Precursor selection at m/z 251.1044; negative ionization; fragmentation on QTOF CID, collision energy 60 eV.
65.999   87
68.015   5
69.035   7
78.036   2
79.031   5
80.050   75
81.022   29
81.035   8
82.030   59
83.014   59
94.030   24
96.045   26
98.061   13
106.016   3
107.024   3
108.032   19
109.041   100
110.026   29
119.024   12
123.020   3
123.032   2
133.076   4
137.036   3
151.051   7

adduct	[M-H]-
formula	C12H16N2O4
fragments	110.026 C5H4NO2-, 109.041 C5H5N2O-, 96.045 C5H6NO-, 94.030 C5H4NO-, 82.030 C4H4NO-, 81.022 C4H3NO-, 80.050 C5H6N-, 65.999 C3NO-
smiles	C(CC(=C)C)(NC(=O)c1c(C)noc1C)C(=O)O
